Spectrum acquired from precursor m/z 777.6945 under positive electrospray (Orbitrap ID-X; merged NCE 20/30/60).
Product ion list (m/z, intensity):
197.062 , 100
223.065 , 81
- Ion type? [M+H]+
- Which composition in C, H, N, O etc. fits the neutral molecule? C15H11I4NO4
- Structure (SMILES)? NC(Cc1cc(I)c(Oc2cc(I)c(O)c(I)c2)c(I)c1)C(=O)O
- Best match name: L-thyroxine
- Natural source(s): Homo sapiens
